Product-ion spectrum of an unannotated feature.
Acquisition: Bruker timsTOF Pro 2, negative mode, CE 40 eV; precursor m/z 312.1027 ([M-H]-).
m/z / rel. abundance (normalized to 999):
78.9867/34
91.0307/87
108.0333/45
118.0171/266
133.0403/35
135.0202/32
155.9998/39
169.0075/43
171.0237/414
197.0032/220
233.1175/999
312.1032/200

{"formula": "C13H19N3O4S", "smiles": "CN(CC1CCOC1)C(=O)Nc1ccc(S(C)(=O)=O)nc1", "name": "1-(6-methanesulfonylpyridin-3-yl)-3-methyl-3-[(oxolan-3-yl)methyl]urea"}
